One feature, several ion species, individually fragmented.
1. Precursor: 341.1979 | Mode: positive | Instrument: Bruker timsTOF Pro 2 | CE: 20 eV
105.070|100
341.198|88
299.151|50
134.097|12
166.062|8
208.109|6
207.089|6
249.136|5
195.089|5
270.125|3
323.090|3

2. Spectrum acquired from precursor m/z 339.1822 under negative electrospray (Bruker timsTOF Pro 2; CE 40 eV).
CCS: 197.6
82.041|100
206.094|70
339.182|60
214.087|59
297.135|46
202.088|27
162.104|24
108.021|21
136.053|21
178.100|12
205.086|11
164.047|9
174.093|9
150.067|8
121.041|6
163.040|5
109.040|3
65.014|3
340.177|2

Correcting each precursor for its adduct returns 340.1906 from 341.1979 as [M+H]+; 340.1895 from 339.1822 as [M-H]-.
{"formula": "C19H24N4O2", "fragments": "from the [M-H]- precursor, 297.135 C16H17N4O2-, 214.087 C13H12NO2-, 206.094 C10H12N3O2-, 202.088 C12H12NO2-, 82.041 C3H4N3-", "smiles": "Cc1ccc(CN2CC(C(=O)Nc3ccnn3C(C)C)CC2=O)cc1"}
